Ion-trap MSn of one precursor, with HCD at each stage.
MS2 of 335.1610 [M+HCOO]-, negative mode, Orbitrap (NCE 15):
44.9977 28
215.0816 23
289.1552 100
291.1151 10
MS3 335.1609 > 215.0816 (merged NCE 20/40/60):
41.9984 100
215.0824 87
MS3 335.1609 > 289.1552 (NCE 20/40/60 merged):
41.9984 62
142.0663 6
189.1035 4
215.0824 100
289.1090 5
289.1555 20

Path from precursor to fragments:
C17H23N2O5- -(C5H12O3)-> C12H11N2O2-
C17H23N2O5- -(CH2O2)-> C16H21N2O3-
FORMULA: C16H22N2O3
NAME: Boc-d-tryptophanol
SMILES: CC(C)(C)OC(=O)NC(CO)Cc1c[nH]c2ccccc12
